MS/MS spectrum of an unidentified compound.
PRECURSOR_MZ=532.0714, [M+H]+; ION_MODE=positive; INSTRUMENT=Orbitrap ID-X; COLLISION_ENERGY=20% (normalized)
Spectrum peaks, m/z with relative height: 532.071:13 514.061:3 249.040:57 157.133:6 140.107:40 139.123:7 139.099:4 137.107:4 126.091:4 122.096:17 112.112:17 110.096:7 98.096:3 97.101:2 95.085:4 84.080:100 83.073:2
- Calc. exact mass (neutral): 531.0631
- Calculated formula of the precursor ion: C21H22F3IN3O2+
- Assigned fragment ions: 249.040 C13H6F3NO+, 157.133 C8H17N2O+, 140.107 C8H14NO+, 139.123 C8H15N2+, 122.096 C8H12N+, 112.112 C7H14N+, 110.096 C7H12N+, 84.080 C5H10N+
- Give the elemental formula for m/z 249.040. C13H6F3NO+
- Mass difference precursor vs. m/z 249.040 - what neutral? C8H16IN2O
- Any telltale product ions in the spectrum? 84.080 = tetrahydropyridinium (piperidine type)
- Best-fit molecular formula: C21H21F3IN3O2
- Number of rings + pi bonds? 11
- Based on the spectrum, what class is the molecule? Benzene and substituted derivatives / Benzoic acids and derivatives
- Structural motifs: amide, alcohol, secondary amine, aniline nitrogen, benzene ring, piperidine, aryl fluoride
- 2D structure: O=C(c1ccc(F)c(F)c1Nc1ccc(I)cc1F)N1CC(O)(C2CCCCN2)C1
- Identity: Cobimetinib
